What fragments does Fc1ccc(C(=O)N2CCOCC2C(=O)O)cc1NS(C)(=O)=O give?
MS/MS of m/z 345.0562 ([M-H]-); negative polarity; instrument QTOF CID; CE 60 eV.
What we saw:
picco 63.963 int. 9 <O2S->
picco 76.971 int. 13 <CHO2S->
picco 78.987 int. 56 <CH3O2S->
picco 88.020 int. 19 <C6H2N->
picco 89.027 int. 19 <C6H3N->
picco 90.035 int. 8 <C6H4N->
picco 105.022 int. 14
picco 109.034 int. 100
picco 110.042 int. 90 <C6H5FN->
picco 125.028 int. 53
picco 154.031 int. 23
picco 172.995 int. 7 <C6H4FNO2S->
picco 176.038 int. 9
picco 187.010 int. 10
picco 191.062 int. 12 <C10H8FN2O->
picco 223.089 int. 8 <C11H12FN2O2->
